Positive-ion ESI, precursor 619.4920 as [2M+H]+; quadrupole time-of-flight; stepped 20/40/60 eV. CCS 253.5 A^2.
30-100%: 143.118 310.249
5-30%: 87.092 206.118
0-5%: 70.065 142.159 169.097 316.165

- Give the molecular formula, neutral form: C17H31N3O2
- Assign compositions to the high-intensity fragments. 310.249 C17H32N3O2+; 143.118 C7H15N2O+; 87.092 C4H11N2+
- Signature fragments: 70.065 = pyrrolinium (proline/pyrrolidine immonium)
- functional_groups: amide, urea, pyrrolidine
- Report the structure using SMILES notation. CCC(=O)N1CCC(NC(=O)NC(C)CC2CCCCC2)C1
